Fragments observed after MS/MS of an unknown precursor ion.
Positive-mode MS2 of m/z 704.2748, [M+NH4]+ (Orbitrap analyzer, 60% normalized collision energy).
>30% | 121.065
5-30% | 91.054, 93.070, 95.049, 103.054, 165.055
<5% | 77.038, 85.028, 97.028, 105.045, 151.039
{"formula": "C31H42O17", "smiles": "C1(CC(=O)OCCc2ccc(O)cc2)C(C(=O)OC)=COC(OC2OC(COC3OC(CO)C(O)C(O)C3O)C(O)C(O)C2O)C1=CC", "name": "Excelside b", "main_genus": "Fraxinus"}
